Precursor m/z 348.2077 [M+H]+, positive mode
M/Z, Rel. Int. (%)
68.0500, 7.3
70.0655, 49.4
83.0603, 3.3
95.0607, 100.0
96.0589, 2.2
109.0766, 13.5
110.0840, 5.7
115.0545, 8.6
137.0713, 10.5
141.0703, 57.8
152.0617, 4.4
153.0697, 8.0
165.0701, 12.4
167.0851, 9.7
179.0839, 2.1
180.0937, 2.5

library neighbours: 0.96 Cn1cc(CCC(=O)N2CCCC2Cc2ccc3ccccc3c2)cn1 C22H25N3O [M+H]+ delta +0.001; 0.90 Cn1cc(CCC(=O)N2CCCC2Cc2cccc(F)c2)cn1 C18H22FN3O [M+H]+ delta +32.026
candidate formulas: C22H25N3O (+1.9 ppm), C14H29N5O3S (+3.8 ppm), C14H29F4N3S (-4.1 ppm), C11H25N9O4 (-7.3 ppm); 26 CHNOPSFCl formulas within 10 ppm
formula: C22H25N3O
diagnostic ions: 70.0655 = pyrrolinium (proline/pyrrolidine immonium)
name: 3-(1-methyl-1H-pyrazol-4-yl)-1-{2-[(naphthalen-1-yl)methyl]pyrrolidin-1-yl}propan-1-one
smiles: Cn1cc(CCC(=O)N2CCCC2Cc2cccc3ccccc23)cn1
instrument: Bruker timsTOF Pro 2
collision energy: 60 eV
ccs: 176.3
